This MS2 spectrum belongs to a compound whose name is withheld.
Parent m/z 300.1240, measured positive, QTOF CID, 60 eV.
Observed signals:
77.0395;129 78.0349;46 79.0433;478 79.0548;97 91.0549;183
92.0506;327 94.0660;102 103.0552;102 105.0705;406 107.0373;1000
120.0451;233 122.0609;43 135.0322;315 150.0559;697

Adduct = [M+H]+
Formula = C17H17NO4
Smiles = COc1cc(NC(=O)CCc2ccccc2)ccc1C(=O)O
